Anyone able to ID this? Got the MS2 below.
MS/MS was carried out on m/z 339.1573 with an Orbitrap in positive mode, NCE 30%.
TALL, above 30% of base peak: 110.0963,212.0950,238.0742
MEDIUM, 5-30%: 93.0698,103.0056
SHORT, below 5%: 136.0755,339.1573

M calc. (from [M+H]+): 339.1573 - 1.0073 = 338.1500 Da
Taking C16H23ClN4O2 from the 28 candidates at 5 ppm (-2.8 ppm error, RDBE 7).
Given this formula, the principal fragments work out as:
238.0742 C11H13ClN3O+, loss of C5H11NO
212.0950 C10H15ClN3+, loss of C6H9NO2
110.0963 C7H12N+, loss of C9H12ClN3O2
103.0056 C3H4ClN2+, loss of C13H20N2O2
93.0698 C7H9+, loss of C9H15ClN4O2
Pieces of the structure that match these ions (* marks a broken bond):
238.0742 *C(=O)N1C2CCC1CC(n1cc(Cl)cn1)C2
212.0950 *N1C2CCC1CC(n1cc(Cl)cn1)C2
110.0963 *C1CC2CCC(C1)N2*
103.0056 *n1cc(Cl)cn1
The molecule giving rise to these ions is O=C(NC1CCOCC1)N1C2CCC1CC(n1cc(Cl)cn1)C2 (C16H23ClN4O2).
